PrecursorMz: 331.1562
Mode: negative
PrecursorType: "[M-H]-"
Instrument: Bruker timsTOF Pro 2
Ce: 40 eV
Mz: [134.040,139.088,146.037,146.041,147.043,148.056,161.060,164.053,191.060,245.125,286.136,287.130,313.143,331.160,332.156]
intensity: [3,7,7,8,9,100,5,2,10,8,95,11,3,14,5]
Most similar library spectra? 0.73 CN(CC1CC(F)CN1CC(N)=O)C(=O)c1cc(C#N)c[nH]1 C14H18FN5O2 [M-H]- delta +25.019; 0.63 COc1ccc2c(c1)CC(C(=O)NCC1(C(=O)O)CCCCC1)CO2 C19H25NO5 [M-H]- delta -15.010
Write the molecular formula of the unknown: C17H21FN4O2
Fragment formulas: 287.130 C15H16FN4O-; 286.136 C16H17FN3O-; 148.056 C9H7FN-
What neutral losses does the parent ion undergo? CH3NO (formamide (or NH3 + CO)) to 286.136
Top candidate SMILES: NC(=O)CN1CCCC(NC(=O)Cc2c[nH]c3cc(F)ccc23)C1
